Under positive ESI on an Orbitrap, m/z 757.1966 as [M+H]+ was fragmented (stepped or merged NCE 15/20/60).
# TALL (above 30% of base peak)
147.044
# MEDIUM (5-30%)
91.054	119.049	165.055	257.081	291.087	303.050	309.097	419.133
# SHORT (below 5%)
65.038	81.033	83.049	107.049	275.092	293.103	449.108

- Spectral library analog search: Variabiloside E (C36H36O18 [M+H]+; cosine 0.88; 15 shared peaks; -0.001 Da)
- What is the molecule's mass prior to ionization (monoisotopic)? 756.1902
- What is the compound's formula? C36H36O18
- Deduce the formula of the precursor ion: C36H37O18+
- Fragment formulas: 309.097 C15H17O7+; 303.050 C15H11O7+; 291.087 C15H15O6+; 257.081 C15H13O4+; 165.055 C9H9O3+; 147.044 C9H7O2+; 119.049 C8H7O+; 91.054 C7H7+
- Pathway, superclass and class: Shikimates and Phenylpropanoids > Flavonoids
- Which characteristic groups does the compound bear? ester; phenol; alcohol; glycoside; benzene ring
- What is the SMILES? OC1C(O)C(COC(=O)C=Cc2ccc(O)cc2)OC(OC2C(Oc3c(-c4ccc(O)c(O)c4)oc4cc(O)cc(O)c4c3=O)OC(C)C(O)C2O)C1O
- What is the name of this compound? Quercetin 3-O-[2''-O-(6'''-O-p-coumaroyl)-b-D-glucopyranosyl]-a-L-rhamnopyranoside
- Biological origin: Ginkgo biloba
